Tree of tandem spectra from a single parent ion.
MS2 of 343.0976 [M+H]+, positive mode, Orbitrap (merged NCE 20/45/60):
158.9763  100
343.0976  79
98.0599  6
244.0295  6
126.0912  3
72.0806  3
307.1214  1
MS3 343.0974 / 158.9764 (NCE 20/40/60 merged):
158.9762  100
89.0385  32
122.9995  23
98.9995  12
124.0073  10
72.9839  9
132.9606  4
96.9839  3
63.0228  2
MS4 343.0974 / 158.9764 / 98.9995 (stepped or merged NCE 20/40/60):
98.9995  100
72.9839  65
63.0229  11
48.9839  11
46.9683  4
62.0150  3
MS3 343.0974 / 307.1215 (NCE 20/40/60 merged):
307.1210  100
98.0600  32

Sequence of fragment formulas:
C16H21Cl2N2O2+, minus C9H16N2O2 gives C7H5Cl2+, minus C2HCl gives C5H4Cl+
C16H21Cl2N2O2+, minus ClH gives C16H20ClN2O2+
Q: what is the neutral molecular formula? C16H20Cl2N2O2. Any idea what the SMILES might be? O=C(C1CN(Cc2ccc(Cl)cc2Cl)CCO1)N1CCCC1.
